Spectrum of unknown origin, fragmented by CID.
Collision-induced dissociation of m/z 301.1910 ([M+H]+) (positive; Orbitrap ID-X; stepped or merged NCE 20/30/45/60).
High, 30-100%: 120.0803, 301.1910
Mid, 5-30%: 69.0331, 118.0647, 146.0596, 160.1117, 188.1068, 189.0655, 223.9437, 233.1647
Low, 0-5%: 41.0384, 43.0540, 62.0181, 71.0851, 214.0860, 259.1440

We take [M+H]+, so the intact neutral weighs 301.1910 - 1.0073 = 300.1837 Da.
Mass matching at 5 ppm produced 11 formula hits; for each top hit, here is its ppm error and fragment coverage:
C18H24N2O2 -0.2 ppm, 94%
C11H24N8S -2.5 ppm, 50%
C13H25ClN6 +2.7 ppm, 54%
C11H21FN8O +5.0 ppm, 73%
C18H24N2O2 is favoured by the fragmentation data (-0.2 ppm; RDBE 8).
Diagnostic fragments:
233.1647 C14H21N2O+, loss of C4H4O
188.1068 C12H14NO+, loss of C6H11NO
160.1117 C11H14N+, loss of C7H11NO2
146.0596 C9H8NO+, loss of C9H17NO
120.0803 C8H10N+, loss of C10H15NO2
118.0647 C8H8N+, loss of C10H17NO2
69.0331 C4H5O+, loss of C14H20N2O
Which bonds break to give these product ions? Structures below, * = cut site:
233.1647 *N1CCc2c(C(=O)NCCC(C)C)cccc21
188.1068 *c1cccc2c1CCN2C(=O)C1CC1
120.0803 *c1cccc2c1CCN2*
118.0647 *c1cccc2c1CCN2*
Solution: 1-CYCLOPROPANECARBONYL-N-(3-METHYLBUTYL)-2,3-DIHYDRO-1H-INDOLE-4-CARBOXAMIDE (C18H24N2O2), SMILES CC(C)CCNC(=O)c1cccc2c1CCN2C(=O)C1CC1.
